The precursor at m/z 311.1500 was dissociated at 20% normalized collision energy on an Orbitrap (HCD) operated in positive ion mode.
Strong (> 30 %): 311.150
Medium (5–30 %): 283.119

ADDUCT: [M+H]+
CANDIDATE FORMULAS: C17H18N4O2 (-0.8 ppm), C14H22ClF3N2 (+1.2 ppm), C9H20ClFN8O (-1.7 ppm); 18 CHNOPSFCl formulas within 5 ppm
FORMULA: C17H18N4O2
CLASS: Azoles / Triazoles
SMILES: CCCc1c(C(=O)OCC)cnc2nc(-c3ccccc3)nn12
